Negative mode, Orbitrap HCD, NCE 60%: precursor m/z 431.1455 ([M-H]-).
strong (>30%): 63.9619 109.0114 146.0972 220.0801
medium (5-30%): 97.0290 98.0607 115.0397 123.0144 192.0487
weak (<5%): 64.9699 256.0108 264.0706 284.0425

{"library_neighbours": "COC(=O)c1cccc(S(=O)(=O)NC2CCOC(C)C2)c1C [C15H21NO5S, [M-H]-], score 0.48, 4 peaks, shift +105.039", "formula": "C22H28N2O3S2", "smiles": "CCc1ccc(C(C)NS(=O)(=O)c2cc3c(s2)CCN(C(=O)C2CCC2)C3)cc1", "name": "5-CYCLOBUTANECARBONYL-N-[1-(4-ETHYLPHENYL)ETHYL]-4H,5H,6H,7H-THIENO[3,2-C]PYRIDINE-2-SULFONAMIDE"}
